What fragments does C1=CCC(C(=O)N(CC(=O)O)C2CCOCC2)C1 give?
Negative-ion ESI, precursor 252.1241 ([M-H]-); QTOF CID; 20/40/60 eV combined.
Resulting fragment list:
252.1247 ... 76% [C13H18NO4-]
208.1344 ... 100% [C12H18NO2-]
178.1237 ... 11% [C11H16NO-]
160.1131 ... 4% [C11H14N-]
158.0822 ... 86% [C7H12NO3-]
142.0870 ... 6% [C7H12NO2-]
141.0790 ... 4% [C7H11NO2-]
124.0765 ... 18% [C7H10NO-]
